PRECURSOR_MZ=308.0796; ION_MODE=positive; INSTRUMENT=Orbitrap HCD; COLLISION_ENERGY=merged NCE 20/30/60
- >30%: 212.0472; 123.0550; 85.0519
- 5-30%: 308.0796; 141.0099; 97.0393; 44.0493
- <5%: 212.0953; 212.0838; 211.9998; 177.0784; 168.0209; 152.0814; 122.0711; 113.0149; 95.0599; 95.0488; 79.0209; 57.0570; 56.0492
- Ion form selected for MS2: [M+H]+
- Best-fit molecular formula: C14H14ClN3O3
- Enter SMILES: O=C(COc1ccc(Cl)cc1)NCCn1ncccc1=O
